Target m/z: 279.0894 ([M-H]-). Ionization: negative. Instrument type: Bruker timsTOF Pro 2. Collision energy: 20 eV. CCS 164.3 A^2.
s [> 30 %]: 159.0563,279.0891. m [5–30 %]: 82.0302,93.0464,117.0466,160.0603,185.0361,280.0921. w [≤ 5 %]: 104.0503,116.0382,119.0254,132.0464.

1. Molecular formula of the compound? C15H12N4O2
2. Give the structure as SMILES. Cc1onc(-c2ccncc2)c1C(=O)Nc1ccncc1
3. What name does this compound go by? 5-methyl-N,3-bis(pyridin-4-yl)-1,2-oxazole-4-carboxamide
